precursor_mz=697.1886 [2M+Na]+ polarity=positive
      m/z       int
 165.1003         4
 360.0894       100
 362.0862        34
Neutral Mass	337.0993
Formula	C16H17ClFN3O2
Smiles	CNC(=O)C1CCCCN1C(=O)c1[nH]c2ccc(F)cc2c1Cl
Instrument	Bruker timsTOF Pro 2
Collision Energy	40 eV
Ccs	252.1
